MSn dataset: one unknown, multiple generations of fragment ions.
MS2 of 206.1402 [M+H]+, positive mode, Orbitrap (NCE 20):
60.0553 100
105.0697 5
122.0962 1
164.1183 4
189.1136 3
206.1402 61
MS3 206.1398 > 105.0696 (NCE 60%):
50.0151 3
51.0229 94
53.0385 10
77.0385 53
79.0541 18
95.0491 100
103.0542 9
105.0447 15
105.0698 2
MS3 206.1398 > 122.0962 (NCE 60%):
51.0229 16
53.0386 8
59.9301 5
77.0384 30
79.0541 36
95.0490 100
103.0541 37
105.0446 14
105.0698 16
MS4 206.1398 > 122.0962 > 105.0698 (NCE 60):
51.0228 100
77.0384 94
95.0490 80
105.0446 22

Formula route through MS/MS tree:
C10H16N5+ -(C2H7N5)-> C8H9+
Question: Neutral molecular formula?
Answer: C10H15N5
Question: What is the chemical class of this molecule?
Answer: Organonitrogen compounds / Guanidines
Question: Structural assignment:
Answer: NC(N)=NC(N)=NCCc1ccccc1
Question: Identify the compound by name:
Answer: Phenformin
